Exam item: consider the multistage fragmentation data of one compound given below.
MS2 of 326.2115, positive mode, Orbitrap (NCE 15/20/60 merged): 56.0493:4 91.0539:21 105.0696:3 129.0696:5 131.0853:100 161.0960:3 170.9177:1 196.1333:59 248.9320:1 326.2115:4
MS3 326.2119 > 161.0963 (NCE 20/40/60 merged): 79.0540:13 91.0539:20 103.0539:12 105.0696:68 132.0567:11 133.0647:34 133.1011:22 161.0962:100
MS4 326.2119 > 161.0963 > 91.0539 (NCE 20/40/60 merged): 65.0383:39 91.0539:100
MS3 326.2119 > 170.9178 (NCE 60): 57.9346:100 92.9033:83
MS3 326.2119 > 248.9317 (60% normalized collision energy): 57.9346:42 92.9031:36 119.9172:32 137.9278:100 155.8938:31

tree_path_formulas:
C21H28NO2+ -(C10H15NO)-> C11H13O+ -(C4H6O)-> C7H7+
Adduct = [M+H]+
Formula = C21H27NO2
Class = Tetralins
Smiles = CCc1ccccc1OCC(O)CNC1CCCc2ccccc21
